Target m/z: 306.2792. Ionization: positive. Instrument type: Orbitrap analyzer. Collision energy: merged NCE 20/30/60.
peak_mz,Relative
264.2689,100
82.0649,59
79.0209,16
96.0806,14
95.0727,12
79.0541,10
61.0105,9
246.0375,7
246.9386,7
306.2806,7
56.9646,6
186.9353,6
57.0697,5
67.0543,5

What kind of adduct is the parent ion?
[M+H-2H2O]+
exact_mass_neutral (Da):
341.2930
Which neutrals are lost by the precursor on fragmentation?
C2H2O (ketene) to 264.2689
List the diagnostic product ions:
264.2689 = d18:1 sphingoid base, 57.0697 = butyl cation
Assigned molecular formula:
C20H39NO3
Calculate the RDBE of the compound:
2
Compound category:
Ceramides
Annotated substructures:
amide; alcohol; long alkyl chain
Can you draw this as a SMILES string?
CCCCCCCCCCCCCC=CC(O)C(CO)NC(C)=O
Proposed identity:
N-acetylsphingosine
